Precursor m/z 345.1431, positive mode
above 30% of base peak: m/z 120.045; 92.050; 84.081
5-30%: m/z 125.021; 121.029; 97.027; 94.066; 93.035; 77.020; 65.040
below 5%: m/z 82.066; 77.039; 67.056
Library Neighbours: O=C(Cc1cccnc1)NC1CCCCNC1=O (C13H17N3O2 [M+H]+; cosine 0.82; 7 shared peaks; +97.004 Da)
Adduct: [M+H]+
Formula: C16H19F3N2O3
Diagnostic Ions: 84.081 = tetrahydropyridinium (piperidine type)
Smiles: O=C(CCC(F)(F)F)Nc1ccc(C(=O)OC2CCNCC2)cc1
Name: piperidin-4-yl 4-(4,4,4-trifluorobutanamido)benzoate
Instrument: Bruker timsTOF Pro 2
Collision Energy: 60 eV
Ccs: 191.9
